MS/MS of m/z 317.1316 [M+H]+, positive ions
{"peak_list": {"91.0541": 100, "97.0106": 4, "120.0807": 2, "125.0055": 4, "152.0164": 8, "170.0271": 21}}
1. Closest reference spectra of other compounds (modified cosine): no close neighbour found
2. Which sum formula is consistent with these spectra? C17H20N2O2S
3. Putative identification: Tinoridine
4. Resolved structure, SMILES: CCOC(=O)c1c(N)sc2c1CCN(Cc1ccccc1)C2
5. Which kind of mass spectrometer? Orbitrap ID-X
6. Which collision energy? NCE 60
